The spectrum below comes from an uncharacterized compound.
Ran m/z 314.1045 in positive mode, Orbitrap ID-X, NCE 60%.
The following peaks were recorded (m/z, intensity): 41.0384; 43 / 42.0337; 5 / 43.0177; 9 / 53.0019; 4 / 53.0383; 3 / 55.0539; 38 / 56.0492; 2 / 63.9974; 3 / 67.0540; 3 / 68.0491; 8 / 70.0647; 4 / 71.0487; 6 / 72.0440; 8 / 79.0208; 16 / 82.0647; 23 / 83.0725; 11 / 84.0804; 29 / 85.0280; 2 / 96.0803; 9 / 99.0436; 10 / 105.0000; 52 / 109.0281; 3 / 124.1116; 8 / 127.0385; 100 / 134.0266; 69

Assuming [M+H]+, what neutral mass results? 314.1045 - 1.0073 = 313.0972 Da.
Of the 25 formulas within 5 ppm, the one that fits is C14H19NO5S (-3.7 ppm, RDBE 6).
Given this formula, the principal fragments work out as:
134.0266 C4H8NO2S+, loss of C10H12O3
127.0385 C6H7O3+, loss of C8H13NO2S
105.0000 C3H5O2S+, loss of C11H15NO3
84.0804 C5H10N+, loss of C9H10O5S; tetrahydropyridinium (piperidine type)
82.0647 C5H8N+, loss of C9H12O5S
55.0539 C4H7+, loss of C10H13NO5S
41.0384 C3H5+, loss of C11H15NO5S
The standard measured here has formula C14H19NO5S and structure Cc1cc(OC2CCN(S(=O)(=O)C3CC3)CC2)cc(=O)o1.
